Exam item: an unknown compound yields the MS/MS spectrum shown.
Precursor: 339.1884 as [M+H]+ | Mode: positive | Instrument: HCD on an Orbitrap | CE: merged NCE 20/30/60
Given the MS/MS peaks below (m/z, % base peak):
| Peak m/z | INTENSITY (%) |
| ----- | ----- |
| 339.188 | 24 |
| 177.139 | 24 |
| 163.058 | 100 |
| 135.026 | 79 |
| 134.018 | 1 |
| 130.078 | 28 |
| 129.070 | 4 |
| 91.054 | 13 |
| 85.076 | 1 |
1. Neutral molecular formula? C21H26N2S
2. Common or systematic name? 1-benzyl-4-(2,3,4,5-tetrahydro-1-benzothiepin-5-yl)piperazine
3. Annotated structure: c1ccc(CN2CCN(C3CCCSc4ccccc43)CC2)cc1
